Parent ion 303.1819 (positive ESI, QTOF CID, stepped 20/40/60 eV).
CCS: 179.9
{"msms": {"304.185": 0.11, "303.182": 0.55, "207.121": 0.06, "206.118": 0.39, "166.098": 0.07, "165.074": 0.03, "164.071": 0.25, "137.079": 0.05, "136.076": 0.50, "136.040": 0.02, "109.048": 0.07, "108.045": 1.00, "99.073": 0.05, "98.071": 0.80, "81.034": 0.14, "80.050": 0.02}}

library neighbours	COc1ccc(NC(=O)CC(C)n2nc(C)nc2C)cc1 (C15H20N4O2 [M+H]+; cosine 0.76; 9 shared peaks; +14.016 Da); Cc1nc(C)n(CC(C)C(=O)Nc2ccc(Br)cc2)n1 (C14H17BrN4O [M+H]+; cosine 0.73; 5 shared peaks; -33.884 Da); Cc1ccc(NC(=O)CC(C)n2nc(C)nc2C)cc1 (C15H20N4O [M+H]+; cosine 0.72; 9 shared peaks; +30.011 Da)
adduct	[M+H]+
neutral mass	302.1743
formula	C16H22N4O2
fragments	206.118 C12H16NO2+; 166.098 C8H12N3O+; 164.071 C9H10NO2+; 136.076 C8H10NO+; 108.045 C6H6NO+; 98.071 C4H8N3+
smiles	CCOc1ccc(NC(=O)CC(C)n2nc(C)nc2C)cc1
